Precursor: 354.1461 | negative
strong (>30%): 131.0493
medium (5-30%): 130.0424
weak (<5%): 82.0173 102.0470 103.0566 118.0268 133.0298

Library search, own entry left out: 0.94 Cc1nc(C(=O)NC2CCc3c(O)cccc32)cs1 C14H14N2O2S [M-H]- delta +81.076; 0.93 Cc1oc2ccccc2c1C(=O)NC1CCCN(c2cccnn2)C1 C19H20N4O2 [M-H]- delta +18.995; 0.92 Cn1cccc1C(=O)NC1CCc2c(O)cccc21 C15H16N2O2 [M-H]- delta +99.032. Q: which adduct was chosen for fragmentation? [M-H]-. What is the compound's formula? C19H21N3O4. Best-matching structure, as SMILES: CCn1cc(OC2COCC2NC(=O)c2c(C)oc3ccccc23)cn1. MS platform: Bruker timsTOF Pro 2. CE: 60 eV. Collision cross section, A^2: 180.4.
